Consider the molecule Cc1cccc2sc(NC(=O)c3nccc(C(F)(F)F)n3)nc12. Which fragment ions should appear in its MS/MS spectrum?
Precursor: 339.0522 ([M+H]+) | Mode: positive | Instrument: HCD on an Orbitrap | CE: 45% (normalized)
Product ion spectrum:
|| mz || Intensity (%) ||
|| 141.029 || 8 ||
|| 148.022 || 6 ||
|| 149.032 || 75 ||
|| 163.032 || 3 ||
|| 165.027 || 21 ||
|| 166.032 || 7 ||
|| 191.027 || 100 ||
|| 193.022 || 8 ||
|| 311.057 || 3 ||
|| 321.042 || 7 ||
|| 339.052 || 14 ||
